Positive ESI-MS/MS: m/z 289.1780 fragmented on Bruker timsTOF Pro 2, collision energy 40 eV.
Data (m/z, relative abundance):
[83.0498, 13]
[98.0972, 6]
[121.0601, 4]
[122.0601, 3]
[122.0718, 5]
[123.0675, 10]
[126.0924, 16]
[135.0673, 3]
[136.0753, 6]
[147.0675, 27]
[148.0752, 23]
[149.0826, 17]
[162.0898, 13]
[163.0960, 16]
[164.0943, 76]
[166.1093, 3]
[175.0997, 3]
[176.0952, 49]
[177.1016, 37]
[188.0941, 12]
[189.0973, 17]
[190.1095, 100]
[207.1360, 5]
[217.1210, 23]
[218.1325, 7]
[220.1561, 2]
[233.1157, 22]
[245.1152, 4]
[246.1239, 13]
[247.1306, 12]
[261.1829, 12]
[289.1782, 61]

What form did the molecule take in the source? [M+H]+
Proposed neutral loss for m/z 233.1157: C4H8
Identify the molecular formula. C14H20N6O
Compute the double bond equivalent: 8
Please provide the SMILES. CCCC1C(=O)NCCN1c1nc(C)nc2c1cnn2C
